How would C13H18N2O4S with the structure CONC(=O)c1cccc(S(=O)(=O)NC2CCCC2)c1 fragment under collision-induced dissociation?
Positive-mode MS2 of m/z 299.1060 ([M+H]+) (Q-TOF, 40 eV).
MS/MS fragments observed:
75.023 58 C6H3+
76.031 18 C6H4+
77.038 14 C6H5+
77.040 15
80.051 14
90.034 90 C6H4N+
91.043 19 C6H5N+
92.049 21 C6H6N+
103.018 20 C7H3O+
104.026 100 C7H4O+
105.033 22 C7H5O+
108.044 48 C6H6NO+
109.029 53
118.029 50 C7H4NO+
119.037 59 C7H5NO+
130.062 10
138.987 12 C6H3O2S+
150.053 56 C8H8NO2+
150.059 19 C5H12NO2S+
184.007 44 C7H6NO3S+
CCS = 176.0
